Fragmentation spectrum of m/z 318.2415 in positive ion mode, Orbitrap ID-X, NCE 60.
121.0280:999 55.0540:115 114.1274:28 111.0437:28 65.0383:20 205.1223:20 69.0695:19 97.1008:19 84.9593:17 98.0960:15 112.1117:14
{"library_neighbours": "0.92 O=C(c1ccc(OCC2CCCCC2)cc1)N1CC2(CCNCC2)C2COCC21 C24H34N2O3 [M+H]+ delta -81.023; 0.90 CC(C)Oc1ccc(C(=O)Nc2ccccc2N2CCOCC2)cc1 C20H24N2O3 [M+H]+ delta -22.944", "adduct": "[M+H]+", "neutral_mass": "317.2355", "candidate_formulas": "C13H28FN7O (+0.9 ppm), C15H32ClN5 (-1.3 ppm), C18H30F3N (+3.7 ppm), C20H31NO2 (-4.0 ppm); 5 CHNOPSFCl formulas within 5 ppm", "formula": "C20H31NO2", "fragments": "121.0280 C7H5O2+, 55.0540 C4H7+", "smiles": "CCCCCCOc1ccc(C(=O)N2CC(C)CC(C)C2)cc1"}
